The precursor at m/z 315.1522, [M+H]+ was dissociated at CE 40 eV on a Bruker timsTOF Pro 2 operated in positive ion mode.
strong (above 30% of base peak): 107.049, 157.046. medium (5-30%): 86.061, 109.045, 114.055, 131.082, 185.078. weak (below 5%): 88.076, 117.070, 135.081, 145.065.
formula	C15H20F2N2O3
smiles	CCC(NC(=O)N1CCCCO1)c1ccc(OC(F)F)cc1
name	N-{1-[4-(difluoromethoxy)phenyl]propyl}-1,2-oxazinane-2-carboxamide
